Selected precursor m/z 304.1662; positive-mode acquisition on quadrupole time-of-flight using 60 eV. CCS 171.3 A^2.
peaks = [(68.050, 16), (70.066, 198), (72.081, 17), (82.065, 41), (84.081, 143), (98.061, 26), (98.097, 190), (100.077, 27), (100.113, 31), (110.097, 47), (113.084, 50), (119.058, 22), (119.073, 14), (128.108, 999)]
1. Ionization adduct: [M+H]+
2. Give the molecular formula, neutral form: C16H21N3O3
3. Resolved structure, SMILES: CC1CN(C(C)C(=O)N2CC(=O)Nc3ccccc32)CCO1
